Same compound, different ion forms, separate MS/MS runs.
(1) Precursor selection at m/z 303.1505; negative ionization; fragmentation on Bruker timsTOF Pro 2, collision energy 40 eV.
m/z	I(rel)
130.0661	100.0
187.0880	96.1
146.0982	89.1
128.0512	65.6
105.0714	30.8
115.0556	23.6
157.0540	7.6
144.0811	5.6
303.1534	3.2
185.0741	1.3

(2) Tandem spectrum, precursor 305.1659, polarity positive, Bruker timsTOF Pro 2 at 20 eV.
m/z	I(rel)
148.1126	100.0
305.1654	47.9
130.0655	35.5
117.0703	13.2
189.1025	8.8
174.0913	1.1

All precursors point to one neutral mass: 304.1578 from 303.1505 as [M-H]-, 304.1586 from 305.1659 as [M+H]+.
formula: C20H20N2O
fragments: from the [M+H]+ precursor, 189.1025 C11H13N2O+, 148.1126 C10H14N+, 130.0655 C9H8N+, 117.0703 C9H9+
smiles: CN(C(=O)Cc1c[nH]c2ccccc12)C1Cc2ccccc2C1
name: N-(2,3-dihydro-1H-inden-2-yl)-2-(1H-indol-3-yl)-N-methylacetamide
